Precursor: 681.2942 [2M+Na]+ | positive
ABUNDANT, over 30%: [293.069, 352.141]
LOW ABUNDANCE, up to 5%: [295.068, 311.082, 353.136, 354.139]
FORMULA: C13H23N5O3S
INSTRUMENT: Bruker timsTOF Pro 2
COLLISION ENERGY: 40 eV
CCS: 244.7
